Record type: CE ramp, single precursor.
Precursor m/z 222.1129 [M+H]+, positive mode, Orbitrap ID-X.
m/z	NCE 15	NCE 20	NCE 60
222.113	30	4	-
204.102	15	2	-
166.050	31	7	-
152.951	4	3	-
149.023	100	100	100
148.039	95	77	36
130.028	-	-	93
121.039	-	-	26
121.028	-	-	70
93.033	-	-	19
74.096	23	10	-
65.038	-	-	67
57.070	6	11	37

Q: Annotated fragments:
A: 204.102 C12H14NO2+; 166.050 C8H8NO3+; 149.023 C8H5O3+; 148.039 C8H6NO2+; 130.028 C8H4NO+; 121.028 C7H5O2+; 93.033 C6H5O+; 74.096 C4H12N+
Q: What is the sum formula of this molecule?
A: C12H15NO3
Q: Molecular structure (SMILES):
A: c1cccc(C(=O)NC(C)(C)C)c1C(=O)O
